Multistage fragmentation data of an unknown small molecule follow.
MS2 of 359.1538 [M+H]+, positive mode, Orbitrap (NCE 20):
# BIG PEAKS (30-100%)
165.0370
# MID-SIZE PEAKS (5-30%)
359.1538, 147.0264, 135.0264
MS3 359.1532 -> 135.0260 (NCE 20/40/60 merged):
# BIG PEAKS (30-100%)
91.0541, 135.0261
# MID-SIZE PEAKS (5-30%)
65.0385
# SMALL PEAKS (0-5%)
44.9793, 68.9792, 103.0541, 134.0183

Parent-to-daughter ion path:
C18H23N4O2S+ -(C10H16N4O2)-> C8H7S+
What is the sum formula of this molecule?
C18H22N4O2S
Output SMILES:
CCSc1ccccc1C(=O)N1CCC(n2cc(NC(C)=O)cn2)C1
